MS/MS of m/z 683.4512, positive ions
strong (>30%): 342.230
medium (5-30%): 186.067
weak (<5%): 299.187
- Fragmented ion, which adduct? [2M+H]+
- Provide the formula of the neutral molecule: C19H27N5O
- Major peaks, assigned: 342.230 C19H28N5O+, 186.067 C10H8N3O+
- Structure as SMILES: CC(C)CCN1CCN(C(=O)c2ccc(-c3ncn(C)n3)cc2)CC1
- Name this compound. 1-[4-(1-methyl-1H-1,2,4-triazol-3-yl)benzoyl]-4-(3-methylbutyl)piperazine
- Instrument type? Bruker timsTOF Pro 2
- Which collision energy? 40 eV
- Collision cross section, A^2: 286.4
